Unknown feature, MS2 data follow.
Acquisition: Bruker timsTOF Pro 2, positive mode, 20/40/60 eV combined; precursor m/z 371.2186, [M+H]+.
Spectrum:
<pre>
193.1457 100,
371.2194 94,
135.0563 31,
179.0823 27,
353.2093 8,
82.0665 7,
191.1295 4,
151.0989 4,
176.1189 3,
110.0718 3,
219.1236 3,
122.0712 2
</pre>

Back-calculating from [M+H]+, 371.2186 - 1.0073 yields a neutral mass of 370.2113 Da.
Accurate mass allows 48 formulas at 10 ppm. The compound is C19H26N6O2 (-1.1 ppm, 10 rings plus double bonds).
Here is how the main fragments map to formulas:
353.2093 C19H25N6O+, loss of water (H2O)
193.1457 C10H17N4+, loss of C9H10N2O2
179.0823 C9H11N2O2+, loss of C10H16N4
135.0563 C7H7N2O+, loss of C12H20N4O
82.0665 C5H8N+, loss of C14H19N5O2
Assign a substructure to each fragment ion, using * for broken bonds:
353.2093 *C(C)Cc1c(C(=O)N2CCC(c3nncn3C3CC3)CC2)n[nH]c1C(*)C
193.1457 *N1CCC(c2nncn2C2CC2)CC1
179.0823 *C(=O)c1n[nH]c2c1CC(C)OC2C
82.0665 *C1CCN(*)CC1
Assigned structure CC1Cc2c(C(=O)N3CCC(c4nncn4C4CC4)CC3)n[nH]c2C(C)O1; molecular formula C19H26N6O2.
Other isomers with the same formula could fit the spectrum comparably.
